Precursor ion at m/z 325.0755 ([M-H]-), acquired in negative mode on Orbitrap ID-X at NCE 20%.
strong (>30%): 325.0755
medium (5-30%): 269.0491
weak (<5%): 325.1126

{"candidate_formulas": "C12H19FO7S (-2.4 ppm), C8H15F5N4O2S (-2.5 ppm), C16H14N4O2S (-3.0 ppm), C14H8F2N8 (-3.7 ppm), C9H19F4N2O2PS (-4.1 ppm); 40 CHNOPSFCl formulas within 5 ppm", "formula": "C16H14N4O2S", "fragments": "269.0491 C13H9N4OS-", "groups": "amide, benzene ring, pyridine, thiazole", "smiles": "c12ccc(NC(=O)c3cccnc3)cc1sc(NC(=O)CC)n2"}
